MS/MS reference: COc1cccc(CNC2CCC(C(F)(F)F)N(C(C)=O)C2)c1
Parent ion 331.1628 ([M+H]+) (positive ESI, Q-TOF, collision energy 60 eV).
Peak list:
77.040 ... 22
78.048 ... 22
91.055 ... 98
106.042 ... 13
121.066 ... 100
124.038 ... 3
152.069 ... 19
CCS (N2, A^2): 177.5
